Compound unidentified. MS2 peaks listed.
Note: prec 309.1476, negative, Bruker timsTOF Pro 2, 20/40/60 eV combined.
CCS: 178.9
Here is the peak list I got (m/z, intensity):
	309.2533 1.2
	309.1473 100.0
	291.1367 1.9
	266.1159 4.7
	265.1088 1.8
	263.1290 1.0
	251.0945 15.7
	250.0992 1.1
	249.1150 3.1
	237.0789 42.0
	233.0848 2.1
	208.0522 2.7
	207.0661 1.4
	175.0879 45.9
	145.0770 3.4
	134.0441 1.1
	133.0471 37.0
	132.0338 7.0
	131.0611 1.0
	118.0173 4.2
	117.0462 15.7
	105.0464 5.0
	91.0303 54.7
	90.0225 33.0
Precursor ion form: [M-H]-
Calc. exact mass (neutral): 310.1542
Deduce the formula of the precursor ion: C16H17N6O-
Assign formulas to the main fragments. 237.0789 C13H9N4O-, 175.0879 C10H11N2O-, 145.0770 C9H9N2-, 132.0338 C5H2N5-, 117.0462 C7H5N2-, 105.0464 C6H5N2-
Which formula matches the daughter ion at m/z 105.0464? C6H5N2-
Identify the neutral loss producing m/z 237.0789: C3H8N2
Molecular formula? C16H18N6O
What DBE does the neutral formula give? 11
Functional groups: amide, aniline nitrogen, benzene ring, pyridine
Best-matching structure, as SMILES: CCCNc1ccccc1NC(=O)c1cnc2c(c1)nnn2C
